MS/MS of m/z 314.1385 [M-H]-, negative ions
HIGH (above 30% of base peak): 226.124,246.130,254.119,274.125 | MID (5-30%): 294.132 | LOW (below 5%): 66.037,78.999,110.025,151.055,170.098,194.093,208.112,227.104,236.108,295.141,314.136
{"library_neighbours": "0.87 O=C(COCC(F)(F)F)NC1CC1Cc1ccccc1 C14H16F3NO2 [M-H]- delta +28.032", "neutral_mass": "315.1446", "candidate_formulas": "C8H23Cl2N9 (+1.4 ppm), C12H26ClNO6 (+2.9 ppm), C16H20F3NO2 (+3.7 ppm), C10H23ClFN5O3 (-5.0 ppm), C19H19F2NO (+7.3 ppm); 35 CHNOPSFCl formulas within 10 ppm", "formula": "C16H20F3NO2", "groups": "amide, benzene ring, trifluoromethyl", "smiles": "O=C(COCC(F)(F)F)NCC1CCCC1c1ccccc1", "instrument": "Bruker timsTOF Pro 2", "collision_energy": "20 eV", "ccs": "173.3"}
